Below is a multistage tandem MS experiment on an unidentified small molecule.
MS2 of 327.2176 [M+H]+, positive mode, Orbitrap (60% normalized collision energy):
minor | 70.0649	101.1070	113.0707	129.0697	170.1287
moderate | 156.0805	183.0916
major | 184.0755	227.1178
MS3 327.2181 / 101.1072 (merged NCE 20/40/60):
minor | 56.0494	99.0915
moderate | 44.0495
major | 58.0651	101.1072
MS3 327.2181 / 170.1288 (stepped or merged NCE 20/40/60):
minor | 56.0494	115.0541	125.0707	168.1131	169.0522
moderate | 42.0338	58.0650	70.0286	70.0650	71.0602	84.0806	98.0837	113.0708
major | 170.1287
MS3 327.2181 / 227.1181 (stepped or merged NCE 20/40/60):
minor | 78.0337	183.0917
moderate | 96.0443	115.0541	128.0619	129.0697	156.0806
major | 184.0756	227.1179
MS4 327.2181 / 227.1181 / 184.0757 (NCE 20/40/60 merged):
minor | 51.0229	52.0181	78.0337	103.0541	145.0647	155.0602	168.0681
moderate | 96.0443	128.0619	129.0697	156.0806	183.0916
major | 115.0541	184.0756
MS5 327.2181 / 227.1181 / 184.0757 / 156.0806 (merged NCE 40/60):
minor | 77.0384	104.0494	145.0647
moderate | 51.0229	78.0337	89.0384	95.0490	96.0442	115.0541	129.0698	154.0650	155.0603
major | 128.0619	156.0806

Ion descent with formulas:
C19H27N4O+, minus C14H14N2O gives C5H13N2+
C19H27N4O+, minus C11H11N gives C8H16N3O+
C19H27N4O+, minus C5H12N2 gives C14H15N2O+, minus C2H5N gives C12H10NO+, minus CO gives C11H10N+
FORMULA: C19H26N4O
SMILES: CN1CCN(CCNC(=O)c2cc(-c3ccccc3)cn2C)CC1
NAME: 1-METHYL-N-[2-(4-METHYLPIPERAZIN-1-YL)ETHYL]-4-PHENYL-1H-PYRROLE-2-CARBOXAMIDE
